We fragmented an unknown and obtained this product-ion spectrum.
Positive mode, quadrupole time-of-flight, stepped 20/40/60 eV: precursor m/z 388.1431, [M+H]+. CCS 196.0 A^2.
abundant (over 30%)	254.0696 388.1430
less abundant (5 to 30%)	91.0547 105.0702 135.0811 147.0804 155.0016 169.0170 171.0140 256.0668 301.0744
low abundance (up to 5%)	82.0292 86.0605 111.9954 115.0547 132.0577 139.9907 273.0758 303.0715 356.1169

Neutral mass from [M+H]+: 388.1431 - 1.0073 = 387.1358 Da.
Within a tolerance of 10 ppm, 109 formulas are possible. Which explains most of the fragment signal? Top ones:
C14H25F3N3O2PS +0.3 ppm, 92%
C15H19F2N5O5 +1.0 ppm, 91%
C20H22ClN3O3 +2.2 ppm, 91%
C19H22N3O4P +2.7 ppm, 93%
Fragment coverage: C20H22ClN3O3 equals C19H22N3O4P. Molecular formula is C20H22ClN3O3 (+2.2 ppm, RDBE 11).
Taking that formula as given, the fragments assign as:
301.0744 C16H14ClN2O2+, loss of morpholine (C4H9NO)
254.0696 C11H13ClN3O2+, loss of C9H10O
169.0170 C7H6ClN2O+, loss of C13H17NO2
135.0811 C9H11O+, loss of C11H12ClN3O2
105.0702 C8H9+, loss of C12H14ClN3O3
Proposed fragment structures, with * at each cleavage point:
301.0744 *C(=O)c1cnc(N2CCc3c(cccc3OC)C2)c(Cl)c1
On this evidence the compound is 2-[3-chloro-5-(morpholine-4-carbonyl)pyridin-2-yl]-5-methoxy-1,2,3,4-tetrahydroisoquinoline (C20H22ClN3O3), SMILES COc1cccc2c1CCN(c1ncc(C(=O)N3CCOCC3)cc1Cl)C2.
